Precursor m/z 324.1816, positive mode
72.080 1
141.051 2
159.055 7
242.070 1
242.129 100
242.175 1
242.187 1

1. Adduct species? [M+H]+
2. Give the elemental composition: C18H21N5O
3. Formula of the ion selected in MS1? C18H22N5O+
4. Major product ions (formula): 242.129 C14H16N3O+, 159.055 C9H7N2O+
5. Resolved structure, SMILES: Cc1nccn1CC1CCCN1C(=O)c1ccc2c(c1)ncn2C
6. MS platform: Orbitrap ID-X
7. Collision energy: NCE 30
